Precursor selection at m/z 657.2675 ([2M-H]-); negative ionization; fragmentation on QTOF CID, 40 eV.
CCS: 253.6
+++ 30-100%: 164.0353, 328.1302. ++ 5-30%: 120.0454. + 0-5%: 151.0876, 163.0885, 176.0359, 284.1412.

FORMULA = C17H19N3O4
SMILES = CCc1n[nH]c(=O)c(CNC(=O)c2cccc(C(=O)O)c2)c1CC
